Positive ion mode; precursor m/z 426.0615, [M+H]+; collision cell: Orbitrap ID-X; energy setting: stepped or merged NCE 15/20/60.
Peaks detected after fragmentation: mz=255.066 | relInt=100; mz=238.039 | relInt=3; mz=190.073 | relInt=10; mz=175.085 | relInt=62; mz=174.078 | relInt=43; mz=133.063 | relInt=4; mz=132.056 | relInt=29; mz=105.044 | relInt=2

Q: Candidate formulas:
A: C15H13F2N7O2S2 (+0.5 ppm), C13H13F6NO8 (-0.7 ppm), C12H18ClF2NO11 (+1.4 ppm), C11H22Cl2FN5O3S2 (+4.0 ppm), C10H15ClF3N5O8 (-4.5 ppm); 128 CHNOPSFCl formulas within 5 ppm
Q: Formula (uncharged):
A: C15H13F2N7O2S2
Q: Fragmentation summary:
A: 255.066 C8H11N6O2S+, 174.078 C8H8N5+
Q: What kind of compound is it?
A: Benzenoids > Benzene and substituted derivatives > Benzenesulfonamides
Q: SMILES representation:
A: N(c1ccc(S(N)(=O)=O)cc1)c1nc(N)n(C(=S)Nc2c(F)cccc2F)n1
Q: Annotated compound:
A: Cdk1/2 Inhibitor III
